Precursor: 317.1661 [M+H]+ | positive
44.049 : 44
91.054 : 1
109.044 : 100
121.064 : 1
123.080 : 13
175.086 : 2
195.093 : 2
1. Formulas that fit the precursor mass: C18H21FN2O2 (+0.4 ppm), C15H22F2N2O3 (-3.2 ppm), C16H26FO3P (-4.9 ppm); 17 CHNOPSFCl formulas within 5 ppm
2. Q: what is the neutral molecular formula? C18H21FN2O2
3. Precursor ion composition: C18H22FN2O2+
4. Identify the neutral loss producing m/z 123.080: C10H11FN2O
5. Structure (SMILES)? c1(C)cc(C)cc(OCCNC(=O)NCc2ccc(F)cc2)c1
6. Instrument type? Orbitrap ID-X
7. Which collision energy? 60% (normalized)
